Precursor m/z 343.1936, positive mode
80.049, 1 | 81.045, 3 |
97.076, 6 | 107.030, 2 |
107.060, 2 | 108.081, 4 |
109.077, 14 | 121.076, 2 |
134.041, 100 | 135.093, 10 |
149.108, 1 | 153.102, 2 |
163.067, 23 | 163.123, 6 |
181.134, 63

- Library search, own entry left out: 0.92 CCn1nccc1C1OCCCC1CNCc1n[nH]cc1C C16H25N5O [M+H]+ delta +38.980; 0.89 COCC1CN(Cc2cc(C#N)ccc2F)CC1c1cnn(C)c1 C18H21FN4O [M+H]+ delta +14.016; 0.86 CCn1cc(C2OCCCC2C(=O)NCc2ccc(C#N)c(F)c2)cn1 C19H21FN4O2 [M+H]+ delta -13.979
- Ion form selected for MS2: [M+H]+
- Formulas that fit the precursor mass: C11H25ClF2N8 (+1.3 ppm), C19H23FN4O (+2.1 ppm), C9H21F3N10O (+3.3 ppm), C10H27ClN8O3 (-9.2 ppm); 42 CHNOPSFCl formulas within 10 ppm
- Neutral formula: C19H23FN4O
- Label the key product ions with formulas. 181.134 C10H17N2O+; 163.067 C9H8FN2+; 134.041 C8H5FN+; 109.077 C6H9N2+; 97.076 C5H9N2+
- Can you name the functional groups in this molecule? secondary amine, nitrile, benzene ring, pyrazole, aryl fluoride
- Deduced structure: CCn1cc(C2OCCCC2CNCc2ccc(C#N)c(F)c2)cn1
- Which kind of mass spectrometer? Bruker timsTOF Pro 2
- Collision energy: 40 eV
- Collision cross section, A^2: 175.3
